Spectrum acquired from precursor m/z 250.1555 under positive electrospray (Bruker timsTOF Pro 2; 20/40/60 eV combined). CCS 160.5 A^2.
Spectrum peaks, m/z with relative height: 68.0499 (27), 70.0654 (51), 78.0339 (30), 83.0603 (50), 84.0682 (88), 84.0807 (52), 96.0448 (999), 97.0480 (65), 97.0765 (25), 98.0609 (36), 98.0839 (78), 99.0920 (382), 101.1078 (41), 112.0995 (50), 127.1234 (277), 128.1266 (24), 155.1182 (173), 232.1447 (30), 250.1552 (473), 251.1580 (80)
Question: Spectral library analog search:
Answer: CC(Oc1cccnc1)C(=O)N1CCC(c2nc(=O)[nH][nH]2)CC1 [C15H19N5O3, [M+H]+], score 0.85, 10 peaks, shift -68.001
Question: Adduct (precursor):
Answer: [M+H]+
Question: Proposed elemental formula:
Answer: C13H19N3O2
Question: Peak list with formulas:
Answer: 155.1182 C8H15N2O+, 127.1234 C7H15N2+, 99.0920 C5H11N2+, 98.0839 C5H10N2+, 96.0448 C5H6NO+, 84.0807 C5H10N+, 84.0682 C4H8N2+, 70.0654 C4H8N+
Question: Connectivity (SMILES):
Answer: CC(Oc1cccnc1)C(=O)N1CCNCC1C
